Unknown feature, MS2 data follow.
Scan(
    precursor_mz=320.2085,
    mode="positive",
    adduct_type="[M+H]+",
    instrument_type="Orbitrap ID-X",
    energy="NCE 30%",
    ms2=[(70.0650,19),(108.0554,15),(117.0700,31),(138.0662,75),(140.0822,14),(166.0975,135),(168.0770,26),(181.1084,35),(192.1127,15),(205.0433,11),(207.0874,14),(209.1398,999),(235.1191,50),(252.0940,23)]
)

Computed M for [M+H]+: 320.2085 - 1.0073 = 319.2012
6 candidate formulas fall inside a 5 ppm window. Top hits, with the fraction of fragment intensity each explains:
C16H25N5O2 +1.2 ppm, 98%
C13H26FN5O3 -2.3 ppm, 2%
C16H33NOS2 +2.7 ppm, 76%
C11H26ClN9 +3.9 ppm, 91%
C14H30N3O3P -3.9 ppm, 2%
For C16H25N5O2, m/z 140.0822 corresponds to C6H10N3O+; C11H26ClN9 offers no such fragment.
Assigned: C16H25N5O2; ppm error +1.2; rings + double bonds 7.
MS2 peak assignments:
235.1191 C11H15N4O2+, loss of C5H11N
209.1398 C10H17N4O+, loss of C6H9NO
181.1084 C8H13N4O+, loss of C8H13NO
166.0975 C8H12N3O+, loss of C8H14N2O
138.0662 C6H8N3O+, loss of C10H18N2O
All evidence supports C16H25N5O2 with the connectivity CCOc1ccc(N2CCN(C(=O)NC3CCCC3)CC2)nn1.
